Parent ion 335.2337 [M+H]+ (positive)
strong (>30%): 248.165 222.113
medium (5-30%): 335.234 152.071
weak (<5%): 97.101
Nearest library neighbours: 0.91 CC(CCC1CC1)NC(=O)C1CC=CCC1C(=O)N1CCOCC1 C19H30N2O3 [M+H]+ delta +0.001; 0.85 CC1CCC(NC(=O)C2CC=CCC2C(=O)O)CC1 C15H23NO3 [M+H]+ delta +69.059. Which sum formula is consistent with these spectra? C19H30N2O3. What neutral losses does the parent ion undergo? C4H9NO (morpholine) to 248.165. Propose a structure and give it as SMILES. O=C(NC1CCCCCC1)C1CC=CCC1C(=O)N1CCOCC1. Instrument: Bruker timsTOF Pro 2. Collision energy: 20 eV. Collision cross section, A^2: 186.1.
